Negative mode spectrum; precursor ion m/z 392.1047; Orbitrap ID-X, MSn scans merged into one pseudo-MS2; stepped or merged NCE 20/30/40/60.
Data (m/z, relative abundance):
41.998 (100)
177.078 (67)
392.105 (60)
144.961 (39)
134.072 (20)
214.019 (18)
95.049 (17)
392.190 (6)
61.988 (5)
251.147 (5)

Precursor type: [M-H]-
Which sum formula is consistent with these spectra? C18H21Cl2N5O
Report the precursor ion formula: C18H20Cl2N5O-
Which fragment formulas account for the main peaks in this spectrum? 177.078 C8H9N4O-; 144.961 C6H3Cl2-; 41.998 CNO-
Characteristic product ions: 41.998 = cyanate
Detected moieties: urea; benzene ring; pyrrolidine; aryl chloride
Structure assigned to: 2-(3,4-dichlorophenyl)-N-{2-methyl-5H,6H,7H,8H-[1,2,4]triazolo[1,5-a]pyridin-6-yl}pyrrolidine-1-carboxamide
Assigned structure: Cc1nc2n(n1)CC(NC(=O)N1CCCC1c1ccc(Cl)c(Cl)c1)CC2
